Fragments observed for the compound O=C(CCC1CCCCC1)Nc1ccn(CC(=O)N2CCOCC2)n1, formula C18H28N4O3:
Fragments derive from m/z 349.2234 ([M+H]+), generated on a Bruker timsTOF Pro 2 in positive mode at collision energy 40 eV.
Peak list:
m/z|Height|label
93.0713|5|C7H9+
95.0864|5|C7H11+
96.0566|91|C4H6N3+
100.0768|25|C5H10NO+
121.1020|9|C9H13+
122.0721|7|C6H8N3+
128.0716|5|C6H10NO2+
211.1194|100|C9H15N4O2+
216.1503|12|C13H18N3+
223.1196|13|C10H15N4O2+
234.1609|10|C13H20N3O+
237.1356|18|C11H17N4O2+
249.1349|4|C12H17N4O2+
331.2141|18|C18H27N4O2+
349.2244|20|C18H29N4O3+
Collision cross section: 198.2
